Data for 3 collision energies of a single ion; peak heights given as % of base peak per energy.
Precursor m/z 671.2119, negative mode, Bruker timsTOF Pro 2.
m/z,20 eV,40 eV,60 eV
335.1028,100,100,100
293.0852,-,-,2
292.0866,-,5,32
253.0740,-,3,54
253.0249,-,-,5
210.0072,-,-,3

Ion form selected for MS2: [2M-H]-
What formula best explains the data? C14H17ClN6O2
Record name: 5-chloro-6-(cyclohexyloxy)-N-[(1H-1,2,3,4-tetrazol-5-yl)methyl]pyridine-3-carboxamide
Can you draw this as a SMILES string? O=C(NCc1nnn[nH]1)c1cnc(OC2CCCCC2)c(Cl)c1
